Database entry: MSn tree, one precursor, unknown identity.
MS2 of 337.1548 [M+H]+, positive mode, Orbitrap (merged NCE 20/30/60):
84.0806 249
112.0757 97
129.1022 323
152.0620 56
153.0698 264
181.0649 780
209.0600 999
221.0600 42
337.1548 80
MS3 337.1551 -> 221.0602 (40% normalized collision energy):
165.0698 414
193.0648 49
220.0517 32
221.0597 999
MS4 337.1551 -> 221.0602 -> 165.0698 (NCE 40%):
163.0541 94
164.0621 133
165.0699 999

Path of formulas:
C20H21N2O3+ -(C5H12N2O)-> C15H9O2+ -(C2O2)-> C13H9+
FORMULA: C20H20N2O3
SMILES: NC(=O)C1CCCN(C(=O)Cc2cc3c(ccc4ccccc43)o2)C1
